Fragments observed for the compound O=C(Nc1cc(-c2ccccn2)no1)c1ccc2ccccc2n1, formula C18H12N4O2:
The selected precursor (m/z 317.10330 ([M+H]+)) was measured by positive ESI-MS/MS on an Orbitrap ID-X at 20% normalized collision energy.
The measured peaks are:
(317.10306 100) C18H13N4O2+;
(300.07696 6) C18H10N3O2+;
(199.05022 17);
(174.05499 37);
(173.07098 37) C10H9N2O+;
(163.05003 3);
(146.05991 31);
(145.03954 31) C8H5N2O+;
(121.03952 8);
(119.06024 4) C7H7N2+
